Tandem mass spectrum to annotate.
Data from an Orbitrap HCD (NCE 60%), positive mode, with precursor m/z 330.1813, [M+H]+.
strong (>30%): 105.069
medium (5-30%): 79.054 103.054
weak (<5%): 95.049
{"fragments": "105.069 C8H9+, 103.054 C8H7+, 95.049 C6H7O+, 79.054 C6H7+", "formula": "C18H23N3O3", "rdbe": "9", "groups": "carboxylic acid, alcohol, secondary amine, benzene ring, pyrazole", "smiles": "Cc1ccccc1CNC1CC(Cn2cc(C(=O)O)cn2)CC1O"}
